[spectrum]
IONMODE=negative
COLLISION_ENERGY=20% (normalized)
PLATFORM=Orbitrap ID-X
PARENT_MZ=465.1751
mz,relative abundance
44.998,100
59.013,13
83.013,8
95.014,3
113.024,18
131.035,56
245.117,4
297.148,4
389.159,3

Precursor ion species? [M+HCOO]-
What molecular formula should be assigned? C22H28O8
Give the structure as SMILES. C=C1C(=O)OC2C=C(C)C(OC(C)=O)CC=C(C)CC(OC(=O)C(=CCO)CO)C12
